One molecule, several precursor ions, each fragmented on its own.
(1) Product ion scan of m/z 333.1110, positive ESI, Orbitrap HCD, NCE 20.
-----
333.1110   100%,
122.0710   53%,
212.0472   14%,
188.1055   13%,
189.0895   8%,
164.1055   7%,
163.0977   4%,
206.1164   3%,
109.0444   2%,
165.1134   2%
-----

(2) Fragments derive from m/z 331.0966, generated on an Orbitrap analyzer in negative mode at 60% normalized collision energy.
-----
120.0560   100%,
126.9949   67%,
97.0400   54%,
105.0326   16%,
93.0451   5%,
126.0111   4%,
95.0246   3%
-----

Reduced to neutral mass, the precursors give 332.1037 from 333.1110 as [M+H]+; 332.1039 from 331.0966 as [M-H]-.
formula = C16H17ClN4O2
fragments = from the [M-H]- precursor, 105.0326 C5H3N3-
smiles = Cc1cc2n(CCNC(=O)COc3ccc(Cl)cc3)ccn2n1
